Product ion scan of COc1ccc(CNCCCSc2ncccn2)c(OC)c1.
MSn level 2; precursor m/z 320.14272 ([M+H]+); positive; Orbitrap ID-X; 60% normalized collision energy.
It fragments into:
77.03826 : 4
78.04614 : 2
91.05393 : 25
95.04885 : 5
105.04446 : 2
121.06461 : 100
139.07527 : 19
149.07092 : 5
151.07529 : 87
